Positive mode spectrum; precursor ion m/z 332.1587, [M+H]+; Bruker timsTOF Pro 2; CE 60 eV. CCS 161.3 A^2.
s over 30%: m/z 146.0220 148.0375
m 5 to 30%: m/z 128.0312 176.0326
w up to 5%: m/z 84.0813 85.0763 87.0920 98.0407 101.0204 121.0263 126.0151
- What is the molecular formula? C15H20F3N3O2
- Enter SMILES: C1C(N(C)C)C(C)CN1C(=O)Cn1cccc(C(F)(F)F)c1=O
